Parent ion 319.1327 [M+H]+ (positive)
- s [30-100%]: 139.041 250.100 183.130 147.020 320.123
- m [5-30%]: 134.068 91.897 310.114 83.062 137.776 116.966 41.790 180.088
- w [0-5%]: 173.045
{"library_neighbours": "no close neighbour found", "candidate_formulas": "C11H16F2N6O3 (+0.7 ppm), C16H19ClN4O (+2.2 ppm), C14H24ClN2O2P (-3.0 ppm), C10H20F2N2O7 (+4.9 ppm), C9H13F3N10 (-7.1 ppm); 56 CHNOPSFCl formulas within 10 ppm", "formula": "C16H19ClN4O", "fragments": "250.100 C14H17ClNO+, 139.041 C10H5N+", "smiles": "O=C(c1ccccc1Cl)N1CCCCC1CCn1ccnn1", "instrument": "Bruker timsTOF Pro 2", "collision_energy": "20 eV", "ccs": "256.3"}
